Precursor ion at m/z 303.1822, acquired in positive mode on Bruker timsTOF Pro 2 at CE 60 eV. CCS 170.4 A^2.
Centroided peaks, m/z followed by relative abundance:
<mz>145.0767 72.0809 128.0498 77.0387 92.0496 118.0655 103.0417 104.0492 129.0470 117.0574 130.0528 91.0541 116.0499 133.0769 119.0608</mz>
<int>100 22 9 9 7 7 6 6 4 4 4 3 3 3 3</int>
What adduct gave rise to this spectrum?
[M+H]+
Monoisotopic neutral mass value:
302.1743
Identify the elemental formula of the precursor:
C16H23N4O2+
Note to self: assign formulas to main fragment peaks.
145.0767 C9H9N2+; 128.0498 C9H6N+; 92.0496 C6H6N+; 77.0387 C6H5+; 72.0809 C4H10N+
Q: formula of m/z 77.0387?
C6H5+
Which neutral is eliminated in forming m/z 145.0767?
C7H14N2O2
Which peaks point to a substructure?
77.0387 = phenyl, 72.0809 = valine immonium
From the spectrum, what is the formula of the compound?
C16H22N4O2
Ring/double-bond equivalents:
8
Substructure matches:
amide; benzene ring; imidazole
Common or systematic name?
2-acetamido-3-methyl-N-[(1-methyl-1H-1,3-benzodiazol-2-yl)methyl]butanamide
In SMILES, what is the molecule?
CC(=O)NC(C(=O)NCc1nc2ccccc2n1C)C(C)C
